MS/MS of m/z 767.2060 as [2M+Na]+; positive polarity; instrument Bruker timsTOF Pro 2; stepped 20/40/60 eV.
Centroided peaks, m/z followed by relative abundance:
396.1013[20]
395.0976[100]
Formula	C20H15F3N2O2
